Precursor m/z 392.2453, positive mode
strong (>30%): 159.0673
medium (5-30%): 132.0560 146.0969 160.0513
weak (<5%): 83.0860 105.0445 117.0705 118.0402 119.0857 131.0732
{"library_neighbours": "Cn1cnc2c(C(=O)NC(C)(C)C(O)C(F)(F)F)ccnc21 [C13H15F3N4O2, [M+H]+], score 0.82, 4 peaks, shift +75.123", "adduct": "[M+H]+", "formula": "C23H29N5O", "smiles": "Cn1cnc2c(C(=O)NC(CN3CCc4ccccc4C3)C(C)(C)C)ccnc21", "instrument": "Bruker timsTOF Pro 2", "collision_energy": "60 eV", "ccs": "199.2"}
